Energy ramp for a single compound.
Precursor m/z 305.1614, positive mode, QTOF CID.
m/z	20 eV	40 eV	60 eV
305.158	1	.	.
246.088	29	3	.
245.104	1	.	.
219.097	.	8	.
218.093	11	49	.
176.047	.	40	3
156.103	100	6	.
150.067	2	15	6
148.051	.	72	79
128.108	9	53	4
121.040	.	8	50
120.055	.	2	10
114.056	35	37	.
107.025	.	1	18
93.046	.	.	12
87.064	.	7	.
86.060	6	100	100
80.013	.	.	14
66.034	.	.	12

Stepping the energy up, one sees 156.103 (C8H14NO2+) lose its lead to 86.060 (C4H8NO+).
{"adduct": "[M+H]+", "formula": "C15H20N4O3", "smiles": "Cc1noc2ncc(NC(=O)CCCC(=O)NC(C)C)cc12"}
